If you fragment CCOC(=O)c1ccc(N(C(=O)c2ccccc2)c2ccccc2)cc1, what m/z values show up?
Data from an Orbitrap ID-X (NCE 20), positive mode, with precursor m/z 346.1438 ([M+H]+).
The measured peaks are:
  105.033:35
  268.097:2
  274.123:4
  346.144:100
